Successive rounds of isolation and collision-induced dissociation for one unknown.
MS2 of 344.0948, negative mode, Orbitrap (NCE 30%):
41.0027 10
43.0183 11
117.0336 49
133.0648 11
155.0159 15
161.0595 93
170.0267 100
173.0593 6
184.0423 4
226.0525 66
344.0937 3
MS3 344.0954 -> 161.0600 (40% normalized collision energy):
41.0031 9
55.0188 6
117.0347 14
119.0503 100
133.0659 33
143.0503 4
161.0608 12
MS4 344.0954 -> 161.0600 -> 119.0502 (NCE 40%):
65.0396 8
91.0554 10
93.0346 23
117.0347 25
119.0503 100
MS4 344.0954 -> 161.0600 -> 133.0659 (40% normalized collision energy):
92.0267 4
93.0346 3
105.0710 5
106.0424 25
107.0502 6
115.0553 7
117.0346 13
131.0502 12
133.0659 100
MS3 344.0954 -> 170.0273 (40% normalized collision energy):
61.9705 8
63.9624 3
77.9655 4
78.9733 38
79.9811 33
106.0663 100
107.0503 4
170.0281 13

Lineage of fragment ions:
C18H18NO4S- -(C8H9NO2S)-> C10H9O2- -(C2H2O)-> C8H7O-
C18H18NO4S- -(C8H9NO2S)-> C10H9O2- -(CO)-> C9H9O-
C18H18NO4S- -(C11H10O2)-> C7H8NO2S-
Adduct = [M-H]-
Formula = C18H19NO4S
Smiles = Cc1cccc(S(=O)(=O)NCCC(O)c2cc3ccccc3o2)c1
